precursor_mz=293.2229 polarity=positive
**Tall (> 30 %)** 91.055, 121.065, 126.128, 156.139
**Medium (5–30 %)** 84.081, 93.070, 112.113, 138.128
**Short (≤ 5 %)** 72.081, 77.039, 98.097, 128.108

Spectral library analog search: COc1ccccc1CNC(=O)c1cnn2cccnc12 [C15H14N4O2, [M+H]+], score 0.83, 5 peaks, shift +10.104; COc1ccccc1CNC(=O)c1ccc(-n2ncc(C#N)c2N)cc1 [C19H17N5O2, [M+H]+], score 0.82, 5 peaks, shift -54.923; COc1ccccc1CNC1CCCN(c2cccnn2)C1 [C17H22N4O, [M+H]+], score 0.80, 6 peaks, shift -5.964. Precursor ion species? [M+H]+. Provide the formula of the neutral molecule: C17H28N2O2. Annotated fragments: 156.139 C9H18NO+; 121.065 C8H9O+; 91.055 C7H7+. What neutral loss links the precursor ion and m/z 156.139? C8H11NO. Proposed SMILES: O(C)c1ccccc1CNC1CCN(CC(C)(C)O)CC1. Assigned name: 1-(4-{[(2-methoxyphenyl)methyl]amino}piperidin-1-yl)-2-methylpropan-2-ol. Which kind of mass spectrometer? Bruker timsTOF Pro 2. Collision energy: 40 eV. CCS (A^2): 168.7.
